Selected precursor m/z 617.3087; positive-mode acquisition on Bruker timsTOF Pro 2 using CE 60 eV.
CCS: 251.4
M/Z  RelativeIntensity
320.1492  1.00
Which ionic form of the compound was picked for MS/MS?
[2M+Na]+
Molecular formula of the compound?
C16H19N5O
Elemental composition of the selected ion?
C32H38N10NaO2+
Assign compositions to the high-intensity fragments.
320.1492 C16H19N5NaO+
In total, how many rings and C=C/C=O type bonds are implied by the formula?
10
